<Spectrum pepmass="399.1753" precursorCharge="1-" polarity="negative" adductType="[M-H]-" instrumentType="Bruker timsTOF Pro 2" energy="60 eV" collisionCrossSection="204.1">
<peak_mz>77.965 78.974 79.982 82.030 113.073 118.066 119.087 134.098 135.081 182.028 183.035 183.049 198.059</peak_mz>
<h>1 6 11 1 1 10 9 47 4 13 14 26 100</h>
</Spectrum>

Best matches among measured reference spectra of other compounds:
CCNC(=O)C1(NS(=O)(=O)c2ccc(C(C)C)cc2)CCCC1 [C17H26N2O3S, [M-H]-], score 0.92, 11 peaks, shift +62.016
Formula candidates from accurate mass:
C22H28N2O3S (+1.3 ppm), C19H29FN2O4S (-1.6 ppm), C16H30F2N2O5S (-4.4 ppm); 104 CHNOPSFCl formulas within 10 ppm
Which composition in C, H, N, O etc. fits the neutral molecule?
C22H28N2O3S
Identify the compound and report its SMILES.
CC(C)c1ccc(S(=O)(=O)NCC2CC(=O)N(CCc3ccccc3)C2)cc1
Assigned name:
N-{[5-oxo-1-(2-phenylethyl)pyrrolidin-3-yl]methyl}-4-(propan-2-yl)benzene-1-sulfonamide
